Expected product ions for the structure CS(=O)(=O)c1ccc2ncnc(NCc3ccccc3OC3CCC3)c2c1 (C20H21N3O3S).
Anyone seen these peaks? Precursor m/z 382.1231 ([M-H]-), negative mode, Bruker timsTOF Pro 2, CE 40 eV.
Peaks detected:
# high
222.0344 [C9H8N3O2S-] / 248.0834 [C15H10N3O-]
# mid
143.0492 / 220.0192 [C9H6N3O2S-] / 231.0803 / 246.1038 [C16H12N3-] / 247.0749 / 248.0497 / 303.1387 [C19H17N3O-] / 310.0671 [C16H12N3O2S-] / 312.0447 [C15H10N3O3S-] / 382.1246 [C20H20N3O3S-]
# low
93.0354 [C6H5O-] / 194.0153 [C8H6N2O2S-] / 246.0678 [C15H8N3O-] / 264.0785 / 295.0421 / 354.0914 [C18H16N3O3S-]
